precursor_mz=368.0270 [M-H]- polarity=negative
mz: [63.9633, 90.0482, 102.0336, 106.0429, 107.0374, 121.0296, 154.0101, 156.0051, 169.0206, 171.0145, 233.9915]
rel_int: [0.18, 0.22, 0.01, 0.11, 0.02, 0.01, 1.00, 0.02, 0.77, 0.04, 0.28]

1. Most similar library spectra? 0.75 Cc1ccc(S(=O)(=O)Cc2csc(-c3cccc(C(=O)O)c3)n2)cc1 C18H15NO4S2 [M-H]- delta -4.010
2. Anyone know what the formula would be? C15H15NO6S2
3. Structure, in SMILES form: CS(=O)(=O)c1ccc(S(=O)(=O)NCc2ccc(C(=O)O)cc2)cc1
4. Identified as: 4-[(4-methanesulfonylbenzenesulfonamido)methyl]benzoic acid
5. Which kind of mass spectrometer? Bruker timsTOF Pro 2
6. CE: 40 eV
7. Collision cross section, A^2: 172.8
